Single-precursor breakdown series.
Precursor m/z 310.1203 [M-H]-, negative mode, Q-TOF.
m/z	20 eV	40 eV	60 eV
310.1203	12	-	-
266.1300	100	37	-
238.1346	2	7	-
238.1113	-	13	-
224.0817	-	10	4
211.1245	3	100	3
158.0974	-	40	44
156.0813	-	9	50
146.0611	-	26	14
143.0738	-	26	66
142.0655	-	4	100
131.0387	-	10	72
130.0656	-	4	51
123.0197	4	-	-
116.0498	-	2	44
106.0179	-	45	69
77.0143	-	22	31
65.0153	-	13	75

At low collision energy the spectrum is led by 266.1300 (C16H16N3O-); at high energy, 142.0655 (C10H8N-) takes over.
{"fragments": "266.1300 C16H16N3O-, 238.1113 C15H14N2O-, 224.0817 C13H10N3O-, 158.0974 C11H12N-, 156.0813 C11H10N-, 146.0611 C9H8NO-, 143.0738 C10H9N-, 142.0655 C10H8N-", "formula": "C17H17N3O3", "smiles": "CC1CCCN(C(=O)c2cnc(C(=O)O)cn2)c2ccccc21"}
